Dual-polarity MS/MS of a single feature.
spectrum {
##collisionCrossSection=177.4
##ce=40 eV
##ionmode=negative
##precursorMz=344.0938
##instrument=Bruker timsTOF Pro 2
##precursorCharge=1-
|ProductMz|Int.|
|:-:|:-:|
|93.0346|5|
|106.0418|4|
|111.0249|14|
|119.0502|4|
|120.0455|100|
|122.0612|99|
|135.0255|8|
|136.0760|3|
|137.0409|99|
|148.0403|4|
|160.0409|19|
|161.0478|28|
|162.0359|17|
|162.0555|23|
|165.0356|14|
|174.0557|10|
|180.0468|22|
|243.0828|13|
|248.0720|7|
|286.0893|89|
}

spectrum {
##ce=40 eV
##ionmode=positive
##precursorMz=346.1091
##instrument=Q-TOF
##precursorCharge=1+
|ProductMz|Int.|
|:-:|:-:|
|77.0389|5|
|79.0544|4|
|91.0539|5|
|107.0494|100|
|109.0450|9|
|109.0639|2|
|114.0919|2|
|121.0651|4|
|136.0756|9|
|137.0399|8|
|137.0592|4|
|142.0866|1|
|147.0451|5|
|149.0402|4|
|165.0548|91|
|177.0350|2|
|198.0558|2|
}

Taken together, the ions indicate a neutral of 345.1011 from 344.0938 as [M-H]-, 345.1018 from 346.1091 as [M+H]+.
formula	C18H16FNO5
fragments	from the [M-H]- precursor, 286.0893 C16H13FNO3-; 162.0555 C9H8NO2-; 137.0409 C8H6FO-; 122.0612 C7H8NO-; 120.0455 C7H6NO-
smiles	O=C(O)COc1cccc(CNC(=O)C2Cc3cccc(F)c3O2)c1
